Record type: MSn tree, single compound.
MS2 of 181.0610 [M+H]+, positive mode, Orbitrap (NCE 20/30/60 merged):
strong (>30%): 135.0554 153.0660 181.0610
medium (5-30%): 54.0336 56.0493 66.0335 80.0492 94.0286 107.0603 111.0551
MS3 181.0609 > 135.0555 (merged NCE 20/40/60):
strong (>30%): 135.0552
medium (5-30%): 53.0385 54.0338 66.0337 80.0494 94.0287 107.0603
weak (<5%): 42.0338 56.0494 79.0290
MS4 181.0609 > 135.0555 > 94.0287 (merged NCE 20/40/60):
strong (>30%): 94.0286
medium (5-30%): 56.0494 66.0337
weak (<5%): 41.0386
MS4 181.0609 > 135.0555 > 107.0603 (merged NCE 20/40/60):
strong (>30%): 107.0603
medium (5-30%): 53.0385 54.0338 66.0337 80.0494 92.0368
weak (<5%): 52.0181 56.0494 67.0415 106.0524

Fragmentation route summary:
C8H9N2O3+ -(CH2O2)-> C7H7N2O+ -(C2H3N)-> C5H4NO+
C8H9N2O3+ -(CH2O2)-> C7H7N2O+ -(CO)-> C6H7N2+
{"formula": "C8H8N2O3", "smiles": "CC(=O)Nc1ccc(C(=O)O)nc1"}
